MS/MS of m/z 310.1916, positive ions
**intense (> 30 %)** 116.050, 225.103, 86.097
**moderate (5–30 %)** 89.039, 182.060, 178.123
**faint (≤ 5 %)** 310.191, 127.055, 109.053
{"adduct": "[M+H]+", "formula": "C19H23N3O", "smiles": "C1CCCN(C(CNCc2cccc(C#N)c2)c2ccco2)C1", "instrument": "Bruker timsTOF Pro 2", "collision_energy": "20/40/60 eV combined", "ccs": "172.2"}
